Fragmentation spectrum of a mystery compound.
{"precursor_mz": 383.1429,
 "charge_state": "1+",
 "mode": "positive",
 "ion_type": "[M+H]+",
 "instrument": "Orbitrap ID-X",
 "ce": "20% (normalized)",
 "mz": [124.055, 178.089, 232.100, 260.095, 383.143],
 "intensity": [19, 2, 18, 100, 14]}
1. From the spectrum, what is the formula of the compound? C18H23FN2O4S
2. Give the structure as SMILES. CS(=O)(=O)CC1CCCN(C(=O)C2CC(=O)N(c3cccc(F)c3)C2)C1
